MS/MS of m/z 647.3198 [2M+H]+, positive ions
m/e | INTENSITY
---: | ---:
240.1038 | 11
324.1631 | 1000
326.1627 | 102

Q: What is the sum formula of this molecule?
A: C17H25NO3S
Q: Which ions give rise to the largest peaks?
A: 324.1631 C17H26NO3S+
Q: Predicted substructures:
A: amide, benzene ring
Q: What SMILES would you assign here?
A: CC(C)(C)C(=O)Nc1cccc(CS(=O)C2CCOCC2)c1
Q: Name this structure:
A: 2,2-dimethyl-N-{3-[(oxane-4-sulfinyl)methyl]phenyl}propanamide
Q: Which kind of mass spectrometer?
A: Bruker timsTOF Pro 2
Q: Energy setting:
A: 20 eV
Q: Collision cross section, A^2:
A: 243.5
